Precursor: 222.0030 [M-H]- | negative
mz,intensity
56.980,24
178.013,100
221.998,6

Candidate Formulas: C10H6FNO2S (-0.2 ppm), C5H7ClFN5S (+3.6 ppm), C7H4F3NO4 (+4.6 ppm), C13H5NOS (+4.9 ppm); 5 CHNOPSFCl formulas within 5 ppm
Formula: C10H6FNO2S
Fragments: 178.013 C9H5FNS-
Rdbe: 8
Smiles: c1ccc(F)c(-c2ncc(C(=O)O)s2)c1
Instrument: Orbitrap ID-X
Collision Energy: 15% (normalized)
